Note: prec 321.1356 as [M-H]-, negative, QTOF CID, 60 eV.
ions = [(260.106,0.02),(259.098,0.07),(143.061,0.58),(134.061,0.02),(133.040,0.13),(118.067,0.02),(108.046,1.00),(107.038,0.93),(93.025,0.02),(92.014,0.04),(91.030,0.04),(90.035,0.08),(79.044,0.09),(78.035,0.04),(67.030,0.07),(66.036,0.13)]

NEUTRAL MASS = 322.1430
CANDIDATE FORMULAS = C18H18N4O2 (-0.3 ppm), C15H22ClF3N2 (+1.6 ppm), C10H22F4N4OS (-6.7 ppm), C13H24FN2O4P (-9.0 ppm); 38 CHNOPSFCl formulas within 10 ppm
FORMULA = C18H18N4O2
PRECURSOR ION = C18H17N4O2-
SMILES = Cc1ccc(C(=O)NC(C)c2ccc(-n3ccnc3)cc2)c(=O)[nH]1
